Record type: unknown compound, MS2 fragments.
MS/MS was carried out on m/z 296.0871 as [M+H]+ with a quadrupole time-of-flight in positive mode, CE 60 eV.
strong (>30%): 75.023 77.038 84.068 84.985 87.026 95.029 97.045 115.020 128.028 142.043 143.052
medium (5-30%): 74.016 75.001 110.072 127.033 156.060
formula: C13H14FN3O2S
smiles: c1ccc(OCC(=O)Nc2nnc(C(C)C)s2)c(F)c1
